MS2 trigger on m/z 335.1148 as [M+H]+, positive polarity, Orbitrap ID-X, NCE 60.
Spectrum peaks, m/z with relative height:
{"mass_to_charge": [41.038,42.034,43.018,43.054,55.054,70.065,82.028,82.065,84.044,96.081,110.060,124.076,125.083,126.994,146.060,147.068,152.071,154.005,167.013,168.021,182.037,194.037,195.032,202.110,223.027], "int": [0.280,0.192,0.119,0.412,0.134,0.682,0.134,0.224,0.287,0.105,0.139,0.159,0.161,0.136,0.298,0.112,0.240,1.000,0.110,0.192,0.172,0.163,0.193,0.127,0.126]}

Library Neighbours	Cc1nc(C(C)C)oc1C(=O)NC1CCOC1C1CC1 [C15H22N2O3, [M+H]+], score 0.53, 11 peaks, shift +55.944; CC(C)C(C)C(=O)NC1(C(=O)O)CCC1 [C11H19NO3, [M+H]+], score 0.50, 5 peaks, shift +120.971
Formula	C17H19ClN2O3
Precursor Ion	C17H20ClN2O3+
Fragments	154.005 C7H5ClNO+, 146.060 C9H8NO+, 43.054 C3H7+
Groups	amide, benzene ring, aryl chloride
Smiles	c1(C)nc(C(C)C)oc1C(=O)N1CC(C)Oc2c(Cl)cccc21
